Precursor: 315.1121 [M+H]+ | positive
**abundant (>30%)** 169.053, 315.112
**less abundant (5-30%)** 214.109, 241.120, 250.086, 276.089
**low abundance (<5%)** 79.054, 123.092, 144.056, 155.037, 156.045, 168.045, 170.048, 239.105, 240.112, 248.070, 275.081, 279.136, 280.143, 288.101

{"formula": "C15H15ClN6", "precursor_ion": "C15H16ClN6+", "fragments": "279.136 C15H15N6+; 276.089 C12H13ClN6+; 275.081 C12H12ClN6+; 250.086 C11H13ClN5+; 248.070 C11H11ClN5+; 241.120 C12H13N6+; 240.112 C12H12N6+; 214.109 C11H12N5+", "class": "Organic nitrogen compounds > Organonitrogen compounds > Amines", "name": "Pyraclonil", "smiles": "C#CCN(C)c1c(C#N)cnn1-c1nn2c(c1Cl)CCCC2", "instrument": "Orbitrap ID-X", "collision_energy": "NCE 20/30/60 merged"}
